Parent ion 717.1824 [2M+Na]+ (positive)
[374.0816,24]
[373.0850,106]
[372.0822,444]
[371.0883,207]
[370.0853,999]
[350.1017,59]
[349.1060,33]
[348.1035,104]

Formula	C15H22ClNO4S
Instrument	Bruker timsTOF Pro 2
Collision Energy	40 eV
Ccs	252.9
